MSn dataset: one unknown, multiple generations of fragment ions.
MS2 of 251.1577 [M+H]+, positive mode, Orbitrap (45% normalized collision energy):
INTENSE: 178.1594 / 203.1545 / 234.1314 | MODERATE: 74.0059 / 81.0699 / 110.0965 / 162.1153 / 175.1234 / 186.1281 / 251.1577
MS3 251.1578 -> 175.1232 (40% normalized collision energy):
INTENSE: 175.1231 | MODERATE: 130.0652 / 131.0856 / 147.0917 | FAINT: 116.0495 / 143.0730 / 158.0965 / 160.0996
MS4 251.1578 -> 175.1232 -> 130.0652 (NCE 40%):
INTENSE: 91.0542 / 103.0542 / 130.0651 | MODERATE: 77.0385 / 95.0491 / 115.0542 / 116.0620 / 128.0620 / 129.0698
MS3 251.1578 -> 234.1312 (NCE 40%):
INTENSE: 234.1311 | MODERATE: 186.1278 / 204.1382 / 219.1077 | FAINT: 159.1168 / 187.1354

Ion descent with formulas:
C14H23N2S+ -(C3H8S)-> C11H15N2+ -(C2H7N)-> C9H8N+
C14H23N2S+ -(H3N)-> C14H20NS+
FORMULA: C14H22N2S
SMILES: C1CCCCC12N=C(SC)NC1=C2CCCC1
